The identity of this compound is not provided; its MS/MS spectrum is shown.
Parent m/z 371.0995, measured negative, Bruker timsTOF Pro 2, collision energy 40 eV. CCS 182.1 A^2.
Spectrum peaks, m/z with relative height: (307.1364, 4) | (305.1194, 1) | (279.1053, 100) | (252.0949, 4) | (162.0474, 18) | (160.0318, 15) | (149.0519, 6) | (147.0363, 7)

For [M-H]- the neutral molecule weighs 371.0995 + 1.0073 = 372.1068.
Of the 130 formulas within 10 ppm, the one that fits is C18H17FN4O2S (+3.1 ppm, RDBE 12).
Given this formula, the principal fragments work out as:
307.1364 C18H16FN4-, loss of sulfur dioxide (O2S)
279.1053 C16H12FN4-, loss of C2H4O2S
252.0949 C15H11FN3-, loss of C3H5NO2S
162.0474 C8H5FN3-, loss of C10H11NO2S
160.0318 C8H3FN3-, loss of C10H13NO2S
149.0519 C8H6FN2-, loss of C10H10N2O2S
147.0363 C8H4FN2-, loss of C10H12N2O2S
Substructure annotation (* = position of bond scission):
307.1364 *CCCN(*)c1cccc(CNc2ncnc3ccc(F)cc23)c1
279.1053 *CN(*)c1cccc(CNc2ncnc3ccc(F)cc23)c1
252.0949 *c1cccc(CNc2ncnc3ccc(F)cc23)c1
162.0474 *Nc1ncnc2ccc(F)cc12
Taken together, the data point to O=S1(=O)CCCN1c1cccc(CNc2ncnc3ccc(F)cc23)c1 (C18H17FN4O2S).
Isomeric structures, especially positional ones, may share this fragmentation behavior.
